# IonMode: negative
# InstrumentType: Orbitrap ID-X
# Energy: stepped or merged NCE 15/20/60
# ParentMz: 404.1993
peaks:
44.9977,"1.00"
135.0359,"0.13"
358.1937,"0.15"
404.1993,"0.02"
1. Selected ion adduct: [M+HCOO]-
2. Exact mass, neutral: 359.2009
3. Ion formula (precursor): C21H27FN3O4-
4. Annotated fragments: 358.1937 C20H25FN3O2-; 135.0359 C7H4FN2-
5. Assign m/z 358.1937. C20H25FN3O2-
6. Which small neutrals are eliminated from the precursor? CH2O2 (formic acid from the adduct) to 358.1937
7. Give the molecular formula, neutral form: C20H26FN3O2
8. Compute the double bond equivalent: 9
9. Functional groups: amide, methoxy, aniline nitrogen, nitrile, benzene ring, piperidine, aryl fluoride
10. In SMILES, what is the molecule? C1CN(c2ccc(C#N)cc2F)CCC1C(=O)NCC1CCCC1OC
